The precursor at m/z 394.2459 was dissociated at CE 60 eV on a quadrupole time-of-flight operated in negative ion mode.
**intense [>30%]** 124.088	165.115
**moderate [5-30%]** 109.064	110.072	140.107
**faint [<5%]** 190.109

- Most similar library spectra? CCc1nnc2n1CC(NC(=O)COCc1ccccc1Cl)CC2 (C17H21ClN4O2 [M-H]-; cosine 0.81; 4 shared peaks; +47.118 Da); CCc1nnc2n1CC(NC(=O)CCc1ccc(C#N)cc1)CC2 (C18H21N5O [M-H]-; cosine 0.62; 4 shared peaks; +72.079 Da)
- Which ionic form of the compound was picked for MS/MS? [M+HCOO]-
- Which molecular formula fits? C18H31N5O2
- Major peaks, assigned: 165.115 C8H13N4-, 124.088 C6H10N3-, 110.072 C5H8N3-
- Deduced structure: CCc1nc2n(n1)CC(NC(=O)NCC(C)(O)C1CCCCC1)CC2
